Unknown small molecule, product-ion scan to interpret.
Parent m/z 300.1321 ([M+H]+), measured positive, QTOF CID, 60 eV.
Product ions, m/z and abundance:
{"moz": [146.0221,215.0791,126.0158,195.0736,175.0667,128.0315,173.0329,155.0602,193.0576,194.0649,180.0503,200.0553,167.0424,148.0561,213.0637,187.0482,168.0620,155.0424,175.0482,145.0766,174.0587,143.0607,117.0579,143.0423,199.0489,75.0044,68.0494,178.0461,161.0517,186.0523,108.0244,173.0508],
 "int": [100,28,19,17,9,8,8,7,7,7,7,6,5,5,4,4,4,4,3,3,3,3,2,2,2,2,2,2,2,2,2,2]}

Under [M+H]+, neutral M equals 300.1321 - 1.0073 = 299.1248 Da.
Within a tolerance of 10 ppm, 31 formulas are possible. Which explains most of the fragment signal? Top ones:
C9H22FN5OS2 -0.5 ppm, 89%
C14H16F3N3O +0.9 ppm, 97%
C12H13N9O +1.7 ppm, 92%
C14H16F3N3O accounts for m/z 175.0667 as C10H8FN2+, something the runner-up C12H13N9O cannot do.
Highest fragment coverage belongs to C14H16F3N3O, which deviates by +0.9 ppm and has RDBE 7.
MS2 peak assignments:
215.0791 C10H10F3N2+, loss of C4H7NO
194.0649 C10H8F2N2+, loss of C4H9FNO
193.0576 C10H7F2N2+, loss of C4H10FNO
175.0667 C10H8FN2+, loss of C4H9F2NO
173.0329 C7H4F3N2+, loss of C7H13NO
155.0602 C10H7N2+, loss of C4H10F3NO
146.0221 C6H3F3N+, loss of C8H14N2O
The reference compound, O=C(NC1CC1)C1CCCN1c1cccc(C(F)(F)F)n1, has the formula C14H16F3N3O.
